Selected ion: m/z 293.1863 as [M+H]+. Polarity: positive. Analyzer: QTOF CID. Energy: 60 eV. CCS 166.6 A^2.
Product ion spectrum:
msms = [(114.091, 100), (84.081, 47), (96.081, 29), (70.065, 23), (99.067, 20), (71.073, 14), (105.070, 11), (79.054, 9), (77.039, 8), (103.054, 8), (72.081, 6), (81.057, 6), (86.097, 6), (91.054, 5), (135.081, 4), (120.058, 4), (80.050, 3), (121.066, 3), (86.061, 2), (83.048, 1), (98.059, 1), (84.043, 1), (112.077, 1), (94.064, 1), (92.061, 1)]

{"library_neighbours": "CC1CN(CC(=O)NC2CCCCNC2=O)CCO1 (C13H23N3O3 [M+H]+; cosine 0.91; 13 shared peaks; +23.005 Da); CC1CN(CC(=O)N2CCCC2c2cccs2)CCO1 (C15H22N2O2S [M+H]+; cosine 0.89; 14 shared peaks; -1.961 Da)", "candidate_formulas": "C16H24N2O3 (+1.1 ppm), C11H25ClN6O (+4.1 ppm), C15H29ClO3 (-5.1 ppm), C14H21FN6 (-7.4 ppm), C14H23F3N2O (+9.5 ppm); 13 CHNOPSFCl formulas within 10 ppm", "formula": "C16H24N2O3", "smiles": "COc1ccc(CCNC(=O)CN2CCOC(C)C2)cc1", "name": "N-[2-(4-methoxyphenyl)ethyl]-2-(2-methylmorpholin-4-yl)acetamide"}
